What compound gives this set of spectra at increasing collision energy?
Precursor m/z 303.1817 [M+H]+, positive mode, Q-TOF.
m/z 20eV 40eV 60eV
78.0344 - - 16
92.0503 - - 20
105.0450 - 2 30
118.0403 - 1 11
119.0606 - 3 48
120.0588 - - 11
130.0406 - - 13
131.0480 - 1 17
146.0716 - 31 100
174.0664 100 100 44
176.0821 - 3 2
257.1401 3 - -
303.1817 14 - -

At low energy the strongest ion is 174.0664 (C9H8N3O+), but at high energy 146.0716 (C8H8N3+) outgrows it.
Fragments: 174.0664 C9H8N3O+; 146.0716 C8H8N3+; 130.0406 C7H4N3+; 92.0503 C6H6N+; 78.0344 C5H4N+
Formula: C16H22N4O2
Smiles: CCOC1CCN(C(=O)c2cnc3c(c2)c(C)nn3C)CC1
